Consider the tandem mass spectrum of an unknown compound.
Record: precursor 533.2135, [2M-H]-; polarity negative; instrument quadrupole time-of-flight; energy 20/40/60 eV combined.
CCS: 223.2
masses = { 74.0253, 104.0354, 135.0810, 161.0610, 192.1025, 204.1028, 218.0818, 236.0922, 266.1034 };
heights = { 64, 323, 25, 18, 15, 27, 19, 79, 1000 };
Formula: C13H17NO5
Name: (2S)-3-hydroxy-2-[2-(3-methoxy-4-methylphenyl)acetamido]propanoic acid
Smiles: COc1cc(CC(=O)NC(CO)C(=O)O)ccc1C
